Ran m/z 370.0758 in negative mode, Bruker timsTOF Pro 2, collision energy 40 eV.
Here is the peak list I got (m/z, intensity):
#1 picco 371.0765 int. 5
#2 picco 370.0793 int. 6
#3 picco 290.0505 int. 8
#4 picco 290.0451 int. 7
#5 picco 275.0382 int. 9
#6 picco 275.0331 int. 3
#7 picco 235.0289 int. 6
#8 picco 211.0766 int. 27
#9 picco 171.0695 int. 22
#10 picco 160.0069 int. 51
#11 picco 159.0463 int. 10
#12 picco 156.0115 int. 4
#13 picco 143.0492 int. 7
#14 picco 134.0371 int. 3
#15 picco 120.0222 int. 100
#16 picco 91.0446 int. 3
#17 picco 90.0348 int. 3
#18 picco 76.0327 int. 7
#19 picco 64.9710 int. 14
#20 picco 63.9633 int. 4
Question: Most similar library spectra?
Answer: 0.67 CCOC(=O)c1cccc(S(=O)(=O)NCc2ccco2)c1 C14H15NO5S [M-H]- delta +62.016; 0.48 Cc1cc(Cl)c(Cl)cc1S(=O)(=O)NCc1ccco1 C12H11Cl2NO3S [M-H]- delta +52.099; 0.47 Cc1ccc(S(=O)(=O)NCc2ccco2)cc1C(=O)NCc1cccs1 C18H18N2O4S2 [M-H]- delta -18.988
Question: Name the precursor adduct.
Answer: [M-H]-
Question: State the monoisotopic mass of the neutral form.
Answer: 371.0827
Question: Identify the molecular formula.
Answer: C19H17NO5S
Question: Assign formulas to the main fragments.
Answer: 275.0382 C14H11O4S-, 211.0766 C14H11O2-, 160.0069 C5H6NO3S-, 120.0222 C7H4O2-, 64.9710 HO2S-
Question: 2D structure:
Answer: O(Cc1ccccc1)C(=O)c1cccc(S(=O)(=O)NCc2ccco2)c1
